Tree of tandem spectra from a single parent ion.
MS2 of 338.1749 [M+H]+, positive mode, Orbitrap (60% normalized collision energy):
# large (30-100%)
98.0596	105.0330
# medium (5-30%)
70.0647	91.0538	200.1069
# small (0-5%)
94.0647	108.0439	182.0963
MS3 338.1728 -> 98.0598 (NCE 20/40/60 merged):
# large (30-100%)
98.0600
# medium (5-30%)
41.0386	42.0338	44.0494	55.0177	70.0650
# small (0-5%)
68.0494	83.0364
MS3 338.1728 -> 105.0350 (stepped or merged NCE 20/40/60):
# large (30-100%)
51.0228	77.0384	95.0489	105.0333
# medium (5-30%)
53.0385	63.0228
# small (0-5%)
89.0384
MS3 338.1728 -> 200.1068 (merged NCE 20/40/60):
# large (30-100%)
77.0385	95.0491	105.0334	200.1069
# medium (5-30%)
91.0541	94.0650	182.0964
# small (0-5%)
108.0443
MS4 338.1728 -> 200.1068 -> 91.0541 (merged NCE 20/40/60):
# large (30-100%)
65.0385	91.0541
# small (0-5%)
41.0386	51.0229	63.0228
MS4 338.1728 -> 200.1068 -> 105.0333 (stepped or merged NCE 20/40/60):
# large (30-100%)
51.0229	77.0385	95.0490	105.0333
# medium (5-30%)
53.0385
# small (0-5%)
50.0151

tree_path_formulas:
C21H24NO3+ -(C16H16O2)-> C5H8NO+
C21H24NO3+ -(C8H10O2)-> C13H14NO+ -(C6H7NO)-> C7H7+
C21H24NO3+ -(C8H10O2)-> C13H14NO+ -(C6H9N)-> C7H5O+
formula	C21H23NO3
smiles	CN1C(CC(=O)c2ccccc2)CC(O)C1CC(=O)c1ccccc1
